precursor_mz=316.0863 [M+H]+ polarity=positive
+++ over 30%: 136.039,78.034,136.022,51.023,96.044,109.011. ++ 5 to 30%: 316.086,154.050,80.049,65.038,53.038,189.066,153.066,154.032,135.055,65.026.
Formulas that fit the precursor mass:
C14H13N5O2S (+0.1 ppm), C11H14FN5O3S (-3.5 ppm), C7H16ClFN7O2P (+4.6 ppm); 27 CHNOPSFCl formulas within 5 ppm
Provide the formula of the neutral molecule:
C14H13N5O2S
Product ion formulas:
153.066 C7H9N2O2+, 136.039 C7H6NO2+, 135.055 C7H7N2O+, 96.044 C5H6NO+, 80.049 C5H6N+, 78.034 C5H4N+, 65.026 C4H3N+
Functional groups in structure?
amide, methoxy, pyridine, thiophene
Elucidated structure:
COc1ncccc1C(=O)NCc1cn(-c2ccsc2)nn1
Instrument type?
Orbitrap ID-X, MSn scans merged into one pseudo-MS2
Which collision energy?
stepped or merged NCE 20/30/40/60
